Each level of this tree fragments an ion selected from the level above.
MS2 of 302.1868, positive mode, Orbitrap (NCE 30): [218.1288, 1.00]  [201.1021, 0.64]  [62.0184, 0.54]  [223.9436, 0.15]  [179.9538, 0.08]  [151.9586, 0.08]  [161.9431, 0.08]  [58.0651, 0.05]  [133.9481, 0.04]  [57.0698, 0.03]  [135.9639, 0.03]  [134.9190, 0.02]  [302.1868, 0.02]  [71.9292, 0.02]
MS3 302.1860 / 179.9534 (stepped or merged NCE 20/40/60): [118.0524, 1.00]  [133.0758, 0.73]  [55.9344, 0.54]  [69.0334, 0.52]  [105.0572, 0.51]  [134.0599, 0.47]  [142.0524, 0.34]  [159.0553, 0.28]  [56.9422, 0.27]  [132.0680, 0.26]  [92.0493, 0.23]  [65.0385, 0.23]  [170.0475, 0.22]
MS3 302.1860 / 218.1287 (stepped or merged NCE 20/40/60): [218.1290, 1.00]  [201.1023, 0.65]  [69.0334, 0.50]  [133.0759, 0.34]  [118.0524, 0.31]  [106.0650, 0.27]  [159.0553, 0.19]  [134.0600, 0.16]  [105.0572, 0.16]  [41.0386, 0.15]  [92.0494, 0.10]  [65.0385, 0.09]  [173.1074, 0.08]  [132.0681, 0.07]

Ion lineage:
C17H24N3O2+, minus C5H8O gives C12H16N3O+
Q: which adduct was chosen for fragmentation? [M+H]+. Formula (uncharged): C17H23N3O2. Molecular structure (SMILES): CCCCC(=O)NN=C(C)c1cccc(NC(=O)C2CC2)c1.
